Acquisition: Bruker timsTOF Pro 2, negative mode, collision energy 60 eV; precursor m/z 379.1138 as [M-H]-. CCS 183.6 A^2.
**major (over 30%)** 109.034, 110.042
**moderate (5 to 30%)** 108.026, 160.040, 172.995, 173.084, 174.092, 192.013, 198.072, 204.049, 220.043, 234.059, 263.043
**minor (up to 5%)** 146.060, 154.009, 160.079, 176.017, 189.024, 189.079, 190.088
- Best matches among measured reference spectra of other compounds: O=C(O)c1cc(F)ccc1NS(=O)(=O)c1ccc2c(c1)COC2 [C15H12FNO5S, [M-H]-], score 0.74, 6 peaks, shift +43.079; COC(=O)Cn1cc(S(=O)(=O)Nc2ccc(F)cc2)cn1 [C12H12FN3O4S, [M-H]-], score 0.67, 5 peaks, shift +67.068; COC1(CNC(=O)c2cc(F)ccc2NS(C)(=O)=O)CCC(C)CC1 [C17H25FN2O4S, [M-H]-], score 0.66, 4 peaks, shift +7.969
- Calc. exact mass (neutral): 380.1206
- Give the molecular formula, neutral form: C18H21FN2O4S
- Key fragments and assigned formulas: 204.049 C11H10NOS-, 174.092 C11H12NO-, 172.995 C6H4FNO2S-, 110.042 C6H5FN-, 108.026 C6H3FN-
- 2D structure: CCN(CCO)C(=O)c1cc(S(=O)(=O)Nc2ccc(F)cc2)ccc1C
